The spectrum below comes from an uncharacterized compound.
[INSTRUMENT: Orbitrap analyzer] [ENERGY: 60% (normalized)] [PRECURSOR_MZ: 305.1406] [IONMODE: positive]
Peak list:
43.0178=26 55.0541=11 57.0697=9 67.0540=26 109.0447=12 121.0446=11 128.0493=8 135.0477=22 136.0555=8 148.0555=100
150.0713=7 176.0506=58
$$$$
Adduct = [M+H]+
Formula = C15H17FN4O2
Smiles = Cc1cc(F)ccc1-n1cc(C(=O)NCC2CCCO2)nn1
